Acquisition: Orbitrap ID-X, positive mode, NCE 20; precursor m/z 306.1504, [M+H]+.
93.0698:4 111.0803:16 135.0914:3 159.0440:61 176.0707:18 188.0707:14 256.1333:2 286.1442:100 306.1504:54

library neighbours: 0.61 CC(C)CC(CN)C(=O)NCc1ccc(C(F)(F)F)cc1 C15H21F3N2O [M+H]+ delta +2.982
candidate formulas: C17H20FNO3 (+1.3 ppm), C14H21F2NO4 (-2.4 ppm), C13H19N7S (+2.8 ppm); 14 CHNOPSFCl formulas within 5 ppm
formula: C17H20FNO3
fragments: 286.1442 C17H20NO3+; 188.0707 C11H10NO2+; 176.0707 C10H10NO2+; 159.0440 C10H7O2+; 111.0803 C7H11O+; 93.0698 C7H9+
smiles: Cc1cccc2oc(C(=O)NCC3(CF)CCOCC3)cc12
